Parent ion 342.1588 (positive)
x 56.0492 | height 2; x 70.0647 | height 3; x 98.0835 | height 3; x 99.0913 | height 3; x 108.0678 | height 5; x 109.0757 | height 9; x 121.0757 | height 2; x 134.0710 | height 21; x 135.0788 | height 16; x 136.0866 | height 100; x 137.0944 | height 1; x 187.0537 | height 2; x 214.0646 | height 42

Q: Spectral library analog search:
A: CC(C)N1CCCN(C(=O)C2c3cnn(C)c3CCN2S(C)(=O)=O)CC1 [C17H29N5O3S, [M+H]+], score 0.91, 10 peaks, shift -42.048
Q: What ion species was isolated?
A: [M+H]+
Q: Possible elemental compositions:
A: C17H19F4N3 (0.0 ppm), C11H21F2N5O5 (+1.3 ppm), C14H23N5O3S (-1.9 ppm); 19 CHNOPSFCl formulas within 5 ppm
Q: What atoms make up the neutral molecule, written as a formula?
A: C14H23N5O3S
Q: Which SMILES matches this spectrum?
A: CN1CCN(C(=O)C2c3cnn(C)c3CCN2S(C)(=O)=O)CC1
Q: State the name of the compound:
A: 1-{5-methanesulfonyl-1-methyl-1H,4H,5H,6H,7H-pyrazolo[4,3-c]pyridine-4-carbonyl}-4-methylpiperazine
Q: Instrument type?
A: Orbitrap ID-X
Q: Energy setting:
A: NCE 60
